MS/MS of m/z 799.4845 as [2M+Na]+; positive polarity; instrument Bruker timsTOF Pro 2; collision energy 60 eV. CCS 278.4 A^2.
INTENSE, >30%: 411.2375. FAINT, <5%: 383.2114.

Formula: C21H32N4O3
Precursor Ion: C42H64N8NaO6+
Fragments: 411.2375 C21H32N4NaO3+
